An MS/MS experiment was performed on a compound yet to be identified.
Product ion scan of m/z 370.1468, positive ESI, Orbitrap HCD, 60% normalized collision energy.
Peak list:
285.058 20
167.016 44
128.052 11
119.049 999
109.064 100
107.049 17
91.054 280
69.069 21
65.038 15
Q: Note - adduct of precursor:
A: [M+H]+
Q: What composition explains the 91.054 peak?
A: C7H7+
Q: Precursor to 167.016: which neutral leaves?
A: C13H17NO
Q: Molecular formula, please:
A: C21H23NO3S
Q: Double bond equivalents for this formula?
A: 11
Q: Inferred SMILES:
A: COc1ccc(C(=S)N2CCCCC2)cc1OC(=O)c1cccc(C)c1
